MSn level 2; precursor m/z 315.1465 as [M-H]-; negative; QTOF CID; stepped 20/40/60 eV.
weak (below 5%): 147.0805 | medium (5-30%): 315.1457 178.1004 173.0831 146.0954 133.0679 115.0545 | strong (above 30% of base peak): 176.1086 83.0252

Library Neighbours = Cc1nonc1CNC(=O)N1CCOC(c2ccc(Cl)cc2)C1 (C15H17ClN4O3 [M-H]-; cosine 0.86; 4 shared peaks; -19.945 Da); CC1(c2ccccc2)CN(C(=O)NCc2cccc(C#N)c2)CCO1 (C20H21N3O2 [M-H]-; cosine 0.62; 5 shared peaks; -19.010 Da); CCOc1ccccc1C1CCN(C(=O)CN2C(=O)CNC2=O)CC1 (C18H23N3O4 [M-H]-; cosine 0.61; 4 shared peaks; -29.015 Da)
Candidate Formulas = C16H20N4O3 (+0.7 ppm), C15H24O7 (+5.0 ppm), C8H25ClN8OS (-7.2 ppm); 38 CHNOPSFCl formulas within 10 ppm
Formula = C16H20N4O3
Fragments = 176.1086 C11H14NO-; 147.0805 C10H11O-; 115.0545 C9H7-; 83.0252 C3H3N2O-
Rdbe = 9
Groups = urea, benzene ring, morpholine
Smiles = Cc1ccccc1C1CN(C(=O)NCc2nonc2C)CCO1
